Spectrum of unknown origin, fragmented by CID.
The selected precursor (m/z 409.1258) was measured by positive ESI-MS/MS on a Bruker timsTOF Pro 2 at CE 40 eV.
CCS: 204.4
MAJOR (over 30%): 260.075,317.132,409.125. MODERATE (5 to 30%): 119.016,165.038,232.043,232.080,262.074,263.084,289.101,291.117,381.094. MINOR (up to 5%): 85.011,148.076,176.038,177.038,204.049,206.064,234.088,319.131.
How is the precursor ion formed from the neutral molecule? [M+H]+. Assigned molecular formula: C19H24N2O4S2. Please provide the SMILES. O(CC)c1ccc(-c2nc(CC)c(C(=O)N(C)C3CCS(=O)(=O)C3)s2)cc1.
